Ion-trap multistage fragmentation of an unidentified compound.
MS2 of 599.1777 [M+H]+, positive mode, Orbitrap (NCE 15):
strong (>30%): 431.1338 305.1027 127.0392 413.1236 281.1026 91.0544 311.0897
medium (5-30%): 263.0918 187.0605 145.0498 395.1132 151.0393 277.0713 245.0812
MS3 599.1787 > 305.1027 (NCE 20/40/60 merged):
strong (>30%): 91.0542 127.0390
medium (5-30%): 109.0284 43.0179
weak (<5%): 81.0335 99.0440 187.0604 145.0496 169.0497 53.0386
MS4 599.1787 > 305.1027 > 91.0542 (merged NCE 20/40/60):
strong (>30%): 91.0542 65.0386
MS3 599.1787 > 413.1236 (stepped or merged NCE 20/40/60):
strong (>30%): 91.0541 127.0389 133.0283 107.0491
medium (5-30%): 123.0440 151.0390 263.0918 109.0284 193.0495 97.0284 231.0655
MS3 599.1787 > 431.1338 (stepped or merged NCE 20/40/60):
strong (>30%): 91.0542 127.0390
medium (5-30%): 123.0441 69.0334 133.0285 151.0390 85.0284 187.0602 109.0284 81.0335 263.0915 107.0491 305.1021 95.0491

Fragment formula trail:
C30H31O13+ -(C14H14O7)-> C16H17O6+ -(C9H10O6)-> C7H7+
C30H31O13+ -(C8H10O5)-> C22H21O8+
C30H31O13+ -(C8H8O4)-> C22H23O9+
{"formula": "C30H30O13", "class": "Saccharolipids", "np_class": "Shikimates and Phenylpropanoids / Phenylethanoids (C6-C2)", "name": "Jacaglabroside b", "smiles": "O=C1C=CC(O)(CC(=O)OCC2OC(OC(=O)CC3(O)C=CC(=O)C=C3)C(OC(=O)Cc3ccccc3)C(O)C2O)C=C1"}
